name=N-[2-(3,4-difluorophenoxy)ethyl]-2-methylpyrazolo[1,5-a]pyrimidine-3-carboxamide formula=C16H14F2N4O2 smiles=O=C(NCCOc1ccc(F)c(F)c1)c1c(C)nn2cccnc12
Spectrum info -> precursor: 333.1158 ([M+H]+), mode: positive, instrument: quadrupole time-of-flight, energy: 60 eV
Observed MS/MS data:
[105.0447, 100]
[127.0367, 20] (C7H5F2+)
[132.0556, 26] (C7H6N3+)
[160.0503, 81] (C8H6N3O+)
